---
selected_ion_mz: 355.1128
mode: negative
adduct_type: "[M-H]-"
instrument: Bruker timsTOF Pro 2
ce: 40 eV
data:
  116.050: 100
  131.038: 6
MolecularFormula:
C19H20N2O3S
Ring/double-bond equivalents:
11
Output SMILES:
COc1cccc(C2CCCN2S(=O)(=O)Cc2ccc(C#N)cc2)c1
Molecule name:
4-({[2-(3-methoxyphenyl)pyrrolidin-1-yl]sulfonyl}methyl)benzonitrile
